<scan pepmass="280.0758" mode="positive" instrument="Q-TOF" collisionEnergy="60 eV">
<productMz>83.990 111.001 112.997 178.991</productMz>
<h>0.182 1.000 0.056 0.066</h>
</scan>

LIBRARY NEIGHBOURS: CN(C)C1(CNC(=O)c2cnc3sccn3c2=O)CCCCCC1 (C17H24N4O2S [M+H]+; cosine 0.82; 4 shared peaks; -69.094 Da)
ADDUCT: [M+H]+
FORMULA: C12H13N3O3S
FRAGMENTS: 178.991 C7H3N2O2S+
SMILES: O=C(NCC1CCCO1)c1cnc2sccn2c1=O
